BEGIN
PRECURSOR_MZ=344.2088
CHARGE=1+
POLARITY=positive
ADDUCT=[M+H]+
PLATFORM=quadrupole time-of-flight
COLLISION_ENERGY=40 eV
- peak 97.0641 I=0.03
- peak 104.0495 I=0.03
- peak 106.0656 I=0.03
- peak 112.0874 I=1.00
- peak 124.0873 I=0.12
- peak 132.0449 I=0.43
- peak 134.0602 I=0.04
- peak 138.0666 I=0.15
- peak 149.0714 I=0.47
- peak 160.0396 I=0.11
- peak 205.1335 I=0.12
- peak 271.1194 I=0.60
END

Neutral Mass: 343.2008
Precursor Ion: C18H26N5O2+
Formula: C18H25N5O2
Rdbe: 9
Smiles: Cc1cc(NC(=O)CNc2ccc(C(=O)NC(C)(C)C)cc2)n(C)n1
Name: N-tert-butyl-4-({[(1,3-dimethyl-1H-pyrazol-5-yl)carbamoyl]methyl}amino)benzamide
